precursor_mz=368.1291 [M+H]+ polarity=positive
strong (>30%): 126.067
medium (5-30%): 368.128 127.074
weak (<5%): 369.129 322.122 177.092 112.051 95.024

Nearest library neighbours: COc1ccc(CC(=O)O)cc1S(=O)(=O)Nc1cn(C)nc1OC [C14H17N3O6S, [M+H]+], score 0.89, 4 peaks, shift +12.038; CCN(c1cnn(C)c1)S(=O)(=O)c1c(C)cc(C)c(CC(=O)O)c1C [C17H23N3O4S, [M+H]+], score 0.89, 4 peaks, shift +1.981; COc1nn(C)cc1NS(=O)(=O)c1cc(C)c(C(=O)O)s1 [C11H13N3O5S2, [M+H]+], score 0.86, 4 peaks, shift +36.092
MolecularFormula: C16H21N3O5S
What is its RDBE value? 8
Connectivity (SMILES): Cc1cc(C)c(S(=O)(=O)Nc2cn(C)nc2OC)c(C)c1CC(=O)O
Which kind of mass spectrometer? Bruker timsTOF Pro 2
Collision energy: 20 eV
CCS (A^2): 251.3
